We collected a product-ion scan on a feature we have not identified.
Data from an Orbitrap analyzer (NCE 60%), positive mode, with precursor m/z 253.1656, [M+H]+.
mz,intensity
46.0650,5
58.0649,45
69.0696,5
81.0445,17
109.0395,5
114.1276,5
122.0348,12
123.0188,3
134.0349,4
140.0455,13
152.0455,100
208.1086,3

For [M+H]+ the neutral molecule weighs 253.1656 - 1.0073 = 252.1583.
3 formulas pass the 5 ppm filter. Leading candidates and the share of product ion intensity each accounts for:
C12H20N4O2 -1.2 ppm, 97%
C7H21ClN8 +2.2 ppm, 27%
C11H24O6 +4.1 ppm, 0%
Peak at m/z 140.0455: consistent with C5H6N3O2+ from C12H20N4O2, impossible for C7H21ClN8.
The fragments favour C12H20N4O2 (-1.2 ppm; RDBE 5).
Breaking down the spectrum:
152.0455 C6H6N3O2+, loss of C6H15N
140.0455 C5H6N3O2+, loss of C7H15N
122.0348 C5H4N3O+, loss of C7H17NO
109.0395 C5H5N2O+, loss of C7H16N2O
81.0445 C4H5N2+, loss of C8H16N2O2
69.0696 C5H9+, loss of C7H12N4O2
58.0649 C3H8N+, loss of C9H13N3O2; dimethyliminium
What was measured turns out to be CN(C)CC(C)(C)CNc1ncc(C(=O)O)cn1, i.e. C12H20N4O2.
